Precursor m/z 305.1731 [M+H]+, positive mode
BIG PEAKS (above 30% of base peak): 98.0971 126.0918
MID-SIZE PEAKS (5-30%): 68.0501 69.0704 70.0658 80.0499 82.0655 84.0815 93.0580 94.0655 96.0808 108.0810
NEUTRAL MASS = 304.1648
CANDIDATE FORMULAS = C14H20N6O2 (+3.5 ppm), C8H22F2N6O4 (-4.1 ppm), C13H24N2O6 (+7.8 ppm), C11H21F5N4 (-9.3 ppm), C19H20N4 (-9.8 ppm); 22 CHNOPSFCl formulas within 10 ppm
FORMULA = C14H20N6O2
PRECURSOR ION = C14H21N6O2+
FRAGMENTS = 126.0918 C7H12NO+, 98.0971 C6H12N+, 82.0655 C5H8N+, 70.0658 C4H8N+, 68.0501 C4H6N+
GROUPS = tertiary amine, morpholine
SMILES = CC1CN(CCn2cncn2)CC(c2nc(C3CC3)no2)O1
INSTRUMENT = Bruker timsTOF Pro 2
COLLISION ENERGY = 60 eV
CCS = 181.2
